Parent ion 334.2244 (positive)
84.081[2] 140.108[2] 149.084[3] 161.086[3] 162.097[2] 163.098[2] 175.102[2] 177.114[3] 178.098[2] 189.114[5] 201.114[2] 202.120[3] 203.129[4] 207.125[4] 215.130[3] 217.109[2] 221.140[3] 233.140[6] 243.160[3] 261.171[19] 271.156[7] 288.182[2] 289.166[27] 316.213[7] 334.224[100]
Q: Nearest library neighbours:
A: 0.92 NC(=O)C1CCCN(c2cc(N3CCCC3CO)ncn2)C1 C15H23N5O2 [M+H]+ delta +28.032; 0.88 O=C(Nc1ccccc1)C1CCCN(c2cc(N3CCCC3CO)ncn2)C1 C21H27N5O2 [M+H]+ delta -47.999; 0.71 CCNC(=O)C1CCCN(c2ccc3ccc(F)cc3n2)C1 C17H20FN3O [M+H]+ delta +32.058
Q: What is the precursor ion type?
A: [M+H]+
Q: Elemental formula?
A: C17H27N5O2
Q: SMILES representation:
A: C1C(C(=O)NCC)CCCN1c1cc(N2CCCC2CO)ncn1
Q: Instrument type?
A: Bruker timsTOF Pro 2
Q: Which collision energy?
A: 20/40/60 eV combined
Q: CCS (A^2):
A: 182.7
